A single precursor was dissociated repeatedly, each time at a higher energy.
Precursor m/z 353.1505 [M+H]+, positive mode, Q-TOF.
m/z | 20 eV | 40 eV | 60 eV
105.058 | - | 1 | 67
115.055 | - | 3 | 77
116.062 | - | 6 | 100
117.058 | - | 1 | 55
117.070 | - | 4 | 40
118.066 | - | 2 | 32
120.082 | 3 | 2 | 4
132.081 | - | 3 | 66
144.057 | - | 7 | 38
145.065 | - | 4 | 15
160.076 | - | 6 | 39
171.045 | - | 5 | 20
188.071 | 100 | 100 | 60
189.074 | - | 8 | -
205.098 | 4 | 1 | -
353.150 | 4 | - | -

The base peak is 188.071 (C11H10NO2+) when the collision energy is low and 116.062 (C9H8+) when it is high.
Which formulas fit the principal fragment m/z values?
188.071 C11H10NO2+; 171.045 C11H7O2+; 160.076 C10H10NO+; 145.065 C10H9O+; 144.057 C10H8O+; 132.081 C9H10N+; 118.066 C8H8N+; 117.070 C9H9+
Deduce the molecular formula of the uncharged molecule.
C20H20N2O4
Identify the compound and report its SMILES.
CC(NC(=O)c1ccc2c(c1)CCCC(=O)N2)(C(=O)O)c1ccccc1
